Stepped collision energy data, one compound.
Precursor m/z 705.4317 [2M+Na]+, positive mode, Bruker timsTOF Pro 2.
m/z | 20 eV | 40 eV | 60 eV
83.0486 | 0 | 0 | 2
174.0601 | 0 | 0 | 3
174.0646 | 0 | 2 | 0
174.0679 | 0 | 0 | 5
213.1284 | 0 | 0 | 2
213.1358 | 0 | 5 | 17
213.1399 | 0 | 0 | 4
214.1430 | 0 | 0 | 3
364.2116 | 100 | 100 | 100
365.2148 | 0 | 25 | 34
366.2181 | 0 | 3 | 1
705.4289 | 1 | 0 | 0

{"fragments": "364.2116 C19H27N5NaO+; 213.1358 C12H18N2Na+", "formula": "C19H27N5O", "smiles": "CCc1nn(C)cc1NC(=O)N1CCN(c2cc(C)ccc2C)CC1"}
